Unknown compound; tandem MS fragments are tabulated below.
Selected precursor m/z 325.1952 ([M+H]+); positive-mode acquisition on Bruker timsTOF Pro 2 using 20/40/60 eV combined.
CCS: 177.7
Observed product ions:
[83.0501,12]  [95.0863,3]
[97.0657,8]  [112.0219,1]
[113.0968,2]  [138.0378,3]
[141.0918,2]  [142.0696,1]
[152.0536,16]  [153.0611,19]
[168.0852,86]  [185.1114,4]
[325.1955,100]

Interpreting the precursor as [M+H]+ gives M = 325.1952 - 1.0073, i.e. 324.1879 Da.
Got 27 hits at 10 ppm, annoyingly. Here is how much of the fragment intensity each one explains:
C14H29FN2O3S -1.1 ppm, 20%
C17H28N2O2S +2.4 ppm, 100%
C10H25FN8OS +7.1 ppm, 88%
C12H26F2N6S -8.8 ppm, 74%
C15H27F3N2S +9.9 ppm, 72%
On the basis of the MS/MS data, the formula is C17H28N2O2S (+2.4 ppm; 5 rings and double bonds).
Breaking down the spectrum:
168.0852 C9H14NS+, loss of C8H15NO2
153.0611 C8H11NS+, loss of C9H18NO2
152.0536 C8H10NS+, loss of C9H19NO2
97.0657 C6H9O+, loss of C11H20N2OS
83.0501 C5H7O+, loss of C12H22N2OS
Substructures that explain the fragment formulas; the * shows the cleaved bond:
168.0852 *C(C)c1nc(C(C)(C)C)cs1
97.0657 *C(*)C1CCOCC1
83.0501 *C1CCOCC1
The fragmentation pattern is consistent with CC(NC(=O)C(C)C1CCOCC1)c1nc(C(C)(C)C)cs1, formula C17H28N2O2S.
